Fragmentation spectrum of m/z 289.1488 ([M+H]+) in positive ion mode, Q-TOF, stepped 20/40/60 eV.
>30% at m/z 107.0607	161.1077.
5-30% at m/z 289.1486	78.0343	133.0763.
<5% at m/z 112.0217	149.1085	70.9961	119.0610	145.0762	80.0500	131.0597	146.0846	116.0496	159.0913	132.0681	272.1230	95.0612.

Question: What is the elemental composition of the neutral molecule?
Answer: C15H20N4S
Question: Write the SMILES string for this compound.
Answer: Cc1nc(CNC2CCN(c3ccccn3)CC2)cs1
Question: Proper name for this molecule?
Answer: N-[(2-methyl-1,3-thiazol-4-yl)methyl]-1-(pyridin-2-yl)piperidin-4-amine
